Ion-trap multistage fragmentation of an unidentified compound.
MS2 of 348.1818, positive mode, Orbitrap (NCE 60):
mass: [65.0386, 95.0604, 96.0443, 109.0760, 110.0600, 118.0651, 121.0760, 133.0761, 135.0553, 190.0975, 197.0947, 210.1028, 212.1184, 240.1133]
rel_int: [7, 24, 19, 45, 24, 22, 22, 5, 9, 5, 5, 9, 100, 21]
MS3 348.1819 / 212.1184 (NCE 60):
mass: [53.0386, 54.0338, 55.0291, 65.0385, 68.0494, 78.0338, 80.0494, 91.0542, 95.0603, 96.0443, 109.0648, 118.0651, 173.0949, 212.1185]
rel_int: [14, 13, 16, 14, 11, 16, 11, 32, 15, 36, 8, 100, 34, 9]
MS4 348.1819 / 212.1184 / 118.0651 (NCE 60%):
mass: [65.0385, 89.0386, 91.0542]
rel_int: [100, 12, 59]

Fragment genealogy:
C20H22N5O+, minus C7H8N2O gives C13H14N3+
What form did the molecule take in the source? [M+H]+. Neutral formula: C20H21N5O. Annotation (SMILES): Cc1cccc(-c2nnc3n2CC(C(=O)Nc2cc(C)ccn2)CC3)c1.
